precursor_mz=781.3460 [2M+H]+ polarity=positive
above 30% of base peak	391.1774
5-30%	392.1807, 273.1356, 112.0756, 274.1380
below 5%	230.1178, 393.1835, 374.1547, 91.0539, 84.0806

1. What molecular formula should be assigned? C22H22N4O3
2. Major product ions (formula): 391.1774 C22H23N4O3+, 273.1356 C14H17N4O2+, 112.0756 C6H10NO+
3. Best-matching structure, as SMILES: NC(=O)c1ccc(-c2noc(C3CCCN(C(=O)Cc4ccccc4)C3)n2)cc1
4. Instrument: Bruker timsTOF Pro 2
5. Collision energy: stepped 20/40/60 eV
6. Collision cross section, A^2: 265.4
